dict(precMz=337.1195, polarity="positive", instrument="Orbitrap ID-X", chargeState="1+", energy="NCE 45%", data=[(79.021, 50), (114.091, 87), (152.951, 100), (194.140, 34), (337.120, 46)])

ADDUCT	[M+Na]+
NEUTRAL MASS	314.1300
FORMULA	C14H22N2O4S
FRAGMENTS	114.091 C6H12NO+; 79.021 C2H7OS+
